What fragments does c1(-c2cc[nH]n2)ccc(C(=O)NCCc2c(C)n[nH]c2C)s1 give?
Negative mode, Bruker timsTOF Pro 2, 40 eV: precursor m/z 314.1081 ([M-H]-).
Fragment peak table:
strong (>30%): 149.018
medium (5-30%): 148.010 121.012 162.025 91.031 115.030
CCS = 178.3
